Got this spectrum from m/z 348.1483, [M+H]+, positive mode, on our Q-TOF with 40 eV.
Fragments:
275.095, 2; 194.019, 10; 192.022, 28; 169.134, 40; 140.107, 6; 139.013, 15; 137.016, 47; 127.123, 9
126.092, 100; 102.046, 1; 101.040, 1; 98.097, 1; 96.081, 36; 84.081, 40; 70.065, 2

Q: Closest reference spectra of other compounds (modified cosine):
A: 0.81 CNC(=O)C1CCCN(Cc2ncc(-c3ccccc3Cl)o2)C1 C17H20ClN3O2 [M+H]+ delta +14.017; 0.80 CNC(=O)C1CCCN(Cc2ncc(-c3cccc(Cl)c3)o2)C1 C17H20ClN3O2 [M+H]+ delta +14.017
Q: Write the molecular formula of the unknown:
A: C18H22ClN3O2
Q: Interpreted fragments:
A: 192.022 C10H7ClNO+; 169.134 C9H17N2O+; 126.092 C7H12NO+; 96.081 C6H10N+; 84.081 C5H10N+
Q: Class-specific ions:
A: 84.081 = tetrahydropyridinium (piperidine type)
Q: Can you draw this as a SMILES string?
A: CC(=O)N(C)C1CCN(Cc2ncc(-c3ccccc3Cl)o2)CC1
